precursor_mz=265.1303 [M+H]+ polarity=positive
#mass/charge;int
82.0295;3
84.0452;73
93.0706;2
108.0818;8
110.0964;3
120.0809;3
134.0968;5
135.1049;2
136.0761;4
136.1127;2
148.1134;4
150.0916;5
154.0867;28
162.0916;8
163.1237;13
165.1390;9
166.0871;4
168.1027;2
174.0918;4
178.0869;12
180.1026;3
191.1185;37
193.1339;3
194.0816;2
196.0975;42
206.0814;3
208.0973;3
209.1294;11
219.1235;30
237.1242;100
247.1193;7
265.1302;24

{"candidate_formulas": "C12H16N4O3 (+3.0 ppm), C12H24O2S2 (+4.7 ppm), C7H17ClN8O (+6.2 ppm); 13 CHNOPSFCl formulas within 10 ppm", "formula": "C12H16N4O3", "smiles": "Cn1cc(C(=O)N2CCC3(C(=O)O)CCCC23)nn1", "instrument": "Bruker timsTOF Pro 2", "collision_energy": "20 eV", "ccs": "158.3"}
